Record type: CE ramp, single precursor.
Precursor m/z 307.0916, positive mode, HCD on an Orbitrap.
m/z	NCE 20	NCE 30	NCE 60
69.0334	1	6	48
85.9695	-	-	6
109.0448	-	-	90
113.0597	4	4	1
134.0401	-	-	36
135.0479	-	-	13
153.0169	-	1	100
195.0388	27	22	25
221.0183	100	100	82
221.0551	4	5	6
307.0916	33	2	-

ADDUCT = [M+H]+
FRAGMENTS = 221.0183 C10H6FN2OS+, 195.0388 C9H8FN2S+, 109.0448 C7H6F+, 69.0334 C4H5O+
FORMULA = C15H15FN2O2S
SMILES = CC1OCCC1C(=O)Nc1ncc(-c2ccc(F)cc2)s1
